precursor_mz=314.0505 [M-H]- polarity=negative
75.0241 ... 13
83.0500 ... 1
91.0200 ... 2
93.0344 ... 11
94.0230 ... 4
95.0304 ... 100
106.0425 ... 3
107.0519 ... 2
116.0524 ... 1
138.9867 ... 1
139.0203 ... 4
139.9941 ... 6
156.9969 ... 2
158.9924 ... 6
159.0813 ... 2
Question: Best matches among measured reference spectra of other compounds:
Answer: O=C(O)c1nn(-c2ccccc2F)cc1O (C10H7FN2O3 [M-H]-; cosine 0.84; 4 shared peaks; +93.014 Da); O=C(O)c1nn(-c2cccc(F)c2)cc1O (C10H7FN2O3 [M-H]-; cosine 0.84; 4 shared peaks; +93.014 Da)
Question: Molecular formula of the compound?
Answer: C13H14FNO5S
Question: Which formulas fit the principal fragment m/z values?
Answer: 158.9924 C6H4FO2S-, 139.9941 C6H4O2S-, 95.0304 C6H4F-, 93.0344 C6H5O-, 75.0241 C6H3-
Question: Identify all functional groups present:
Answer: carboxylic acid, alcohol, sulfonamide, benzene ring, aryl fluoride
Question: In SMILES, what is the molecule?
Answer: O=C(O)c1ccc(S(=O)(=O)N2CC(O)(C3CC3)C2)c(F)c1
Question: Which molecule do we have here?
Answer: 4-[(3-cyclopropyl-3-hydroxyazetidin-1-yl)sulfonyl]-3-fluorobenzoic acid
Question: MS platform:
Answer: Bruker timsTOF Pro 2
Question: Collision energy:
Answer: 40 eV
Question: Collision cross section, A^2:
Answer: 169.8
